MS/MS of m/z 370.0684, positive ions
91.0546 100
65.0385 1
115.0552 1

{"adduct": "[M+H]+", "candidate_formulas": "C15H11ClF3N5O (+1.9 ppm), C9H14F2N7O3PS (+7.2 ppm), C15H17ClN3O4P (-9.2 ppm); 148 CHNOPSFCl formulas within 10 ppm", "formula": "C15H11ClF3N5O", "precursor_ion": "C15H12ClF3N5O+", "fragments": "91.0546 C7H7+", "smiles": "O=c1c(Cl)cc(C(F)(F)F)cn1Cc1nnnn1Cc1ccccc1", "name": "1-[(1-benzyl-1H-1,2,3,4-tetrazol-5-yl)methyl]-3-chloro-5-(trifluoromethyl)-1,2-dihydropyridin-2-one", "instrument": "Bruker timsTOF Pro 2", "collision_energy": "40 eV", "ccs": "171.8"}
